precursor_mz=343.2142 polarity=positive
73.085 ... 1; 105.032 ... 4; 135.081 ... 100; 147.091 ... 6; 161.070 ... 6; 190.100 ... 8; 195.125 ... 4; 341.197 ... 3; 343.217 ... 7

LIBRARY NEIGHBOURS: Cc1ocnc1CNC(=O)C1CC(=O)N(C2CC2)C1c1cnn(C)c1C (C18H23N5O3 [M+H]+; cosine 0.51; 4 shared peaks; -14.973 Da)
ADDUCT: [M+H]+
NEUTRAL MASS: 342.2056
FORMULA: C19H26N4O2
NAME: rac-(5R,6R)-5-{[(4-methoxy-2-methylphenyl)methyl]amino}-1-methyl-6-(1-methyl-1H-pyrazol-5-yl)piperidin-2-one
SMILES: COc1ccc(CNC2CCC(=O)N(C)C2c2ccnn2C)c(C)c1
INSTRUMENT: Bruker timsTOF Pro 2
COLLISION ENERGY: 20 eV
CCS: 272.4
